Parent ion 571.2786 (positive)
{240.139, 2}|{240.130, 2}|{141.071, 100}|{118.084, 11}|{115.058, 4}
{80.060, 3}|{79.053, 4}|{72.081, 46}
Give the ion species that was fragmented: [2M+H]+. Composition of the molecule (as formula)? C17H19NO3. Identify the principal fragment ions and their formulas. 141.071 C11H9+, 118.084 C5H12NO2+, 72.081 C4H10N+. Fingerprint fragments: 72.081 = valine immonium. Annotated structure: CC(C)C(NC(=O)Cc1cccc2ccccc12)C(=O)O. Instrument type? Bruker timsTOF Pro 2. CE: 60 eV.
